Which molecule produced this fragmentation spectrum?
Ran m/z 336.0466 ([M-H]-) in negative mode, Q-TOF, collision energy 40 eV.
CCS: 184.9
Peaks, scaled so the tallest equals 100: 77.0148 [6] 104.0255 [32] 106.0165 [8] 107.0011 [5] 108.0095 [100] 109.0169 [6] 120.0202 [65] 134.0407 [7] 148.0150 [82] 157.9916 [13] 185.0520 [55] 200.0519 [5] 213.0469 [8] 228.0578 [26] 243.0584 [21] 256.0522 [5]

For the [M-H]- case the neutral comes to 336.0466 + 1.0073 = 337.0539 Da.
Accurate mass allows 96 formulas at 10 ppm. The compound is C14H12FN3O4S (+1.8 ppm, 10 rings plus double bonds).
Explained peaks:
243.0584 C13H8FN2O2-, loss of CH3NO2S
213.0469 C12H6FN2O-, loss of C2H5NO3S
157.9916 C5H4NO3S-, loss of C9H7FN2O
Explained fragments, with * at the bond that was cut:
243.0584 *c1cc(-c2nc(Cc3ccc(F)cc3)no2)co1
157.9916 *c1coc(S(=O)(=O)NC)c1
Best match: CNS(=O)(=O)c1cc(-c2nc(Cc3ccc(F)cc3)no2)co1 [C14H12FN3O4S]
